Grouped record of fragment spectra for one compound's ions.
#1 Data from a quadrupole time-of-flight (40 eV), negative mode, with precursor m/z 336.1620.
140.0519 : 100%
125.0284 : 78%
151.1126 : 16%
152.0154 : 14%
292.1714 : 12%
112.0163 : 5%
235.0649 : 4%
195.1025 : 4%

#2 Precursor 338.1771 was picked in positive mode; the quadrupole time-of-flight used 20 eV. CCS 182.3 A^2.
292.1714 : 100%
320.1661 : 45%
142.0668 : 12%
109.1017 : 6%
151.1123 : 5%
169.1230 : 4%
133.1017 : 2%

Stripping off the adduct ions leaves 337.1693 from 336.1620 as [M-H]-, 337.1698 from 338.1771 as [M+H]+.
Question: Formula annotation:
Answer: C18H24FNO4
Question: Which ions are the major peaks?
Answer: from the [M-H]- precursor, 292.1714 C17H23FNO2-; 152.0154 C7H3FNO2-; 151.1126 C10H15O-; 140.0519 C7H7FNO-; 125.0284 C6H4FNO-
Question: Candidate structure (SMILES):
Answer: COc1cc(F)cc(NC(=O)C(C)(CC(=O)O)C2CCCCC2)c1
Question: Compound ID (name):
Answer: 3-cyclohexyl-3-[(3-fluoro-5-methoxyphenyl)carbamoyl]-3-methylpropanoic acid
